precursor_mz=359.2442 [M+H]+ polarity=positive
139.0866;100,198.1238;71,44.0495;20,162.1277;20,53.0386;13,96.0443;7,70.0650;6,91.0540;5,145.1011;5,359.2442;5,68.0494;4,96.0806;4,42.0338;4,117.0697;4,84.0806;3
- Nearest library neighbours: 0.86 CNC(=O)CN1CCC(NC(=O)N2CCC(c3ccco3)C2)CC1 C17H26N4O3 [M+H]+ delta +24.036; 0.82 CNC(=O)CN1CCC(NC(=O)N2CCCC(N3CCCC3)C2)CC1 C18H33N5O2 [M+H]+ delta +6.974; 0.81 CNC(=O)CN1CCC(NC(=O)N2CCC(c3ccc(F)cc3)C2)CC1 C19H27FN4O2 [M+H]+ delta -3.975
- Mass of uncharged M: 358.2369
- Elemental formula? C20H30N4O2
- SMILES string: CNC(=O)CN1CCC(NC(=O)N2CCC(c3ccccc3)CC2)CC1
- Instrument: Orbitrap ID-X, MSn scans merged into one pseudo-MS2
- CE: NCE 15/20/40/60 merged
